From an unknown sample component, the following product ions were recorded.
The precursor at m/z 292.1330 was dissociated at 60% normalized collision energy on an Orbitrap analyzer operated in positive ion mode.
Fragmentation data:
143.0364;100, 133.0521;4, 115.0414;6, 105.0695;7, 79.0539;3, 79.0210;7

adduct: [M+H-H2O]+
formula: C19H19NO3
smiles: Cc1ccc(C)c(OCCn2cc(C(=O)O)c3ccccc32)c1
